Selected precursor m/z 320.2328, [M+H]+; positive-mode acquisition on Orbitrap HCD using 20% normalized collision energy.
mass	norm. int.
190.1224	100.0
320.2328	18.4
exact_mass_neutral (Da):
319.2260
Formula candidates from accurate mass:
C13H30ClN7 (+1.3 ppm), C18H29N3O2 (-1.4 ppm), C11H26FN9O (+3.4 ppm), C11H29N9S (-3.6 ppm)
Molecular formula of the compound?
C18H29N3O2
Determine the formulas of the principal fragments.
190.1224 C12H16NO+
Structure, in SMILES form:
c1(N)ccc2c(c1OC)CCCC(N1CCN(CCO)CC1)C2
